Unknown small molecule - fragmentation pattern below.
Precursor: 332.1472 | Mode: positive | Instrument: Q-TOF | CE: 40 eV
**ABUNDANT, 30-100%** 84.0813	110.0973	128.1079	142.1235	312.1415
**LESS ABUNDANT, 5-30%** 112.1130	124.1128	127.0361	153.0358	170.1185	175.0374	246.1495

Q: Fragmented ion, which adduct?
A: [M+H]+
Q: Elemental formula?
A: C16H20F3NO3
Q: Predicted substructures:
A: amide; alcohol; benzene ring; piperidine; trifluoromethyl
Q: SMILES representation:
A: CC1(C)CN(C(=O)COc2ccccc2C(F)(F)F)CCC1O
